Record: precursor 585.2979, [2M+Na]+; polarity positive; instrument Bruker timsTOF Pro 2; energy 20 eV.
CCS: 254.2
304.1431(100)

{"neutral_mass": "281.1540", "formula": "C14H20FN3O2", "fragments": "304.1431 C14H20FN3NaO2+", "rdbe": "6"}
